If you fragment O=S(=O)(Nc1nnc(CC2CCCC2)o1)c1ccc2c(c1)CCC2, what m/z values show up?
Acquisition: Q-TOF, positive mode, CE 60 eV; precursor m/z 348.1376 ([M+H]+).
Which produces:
Major (over 30%) | 91.0545 [C7H7+] / 115.0547 [C9H7+] / 117.0703 [C9H9+]
Minor (up to 5%) | 145.0765
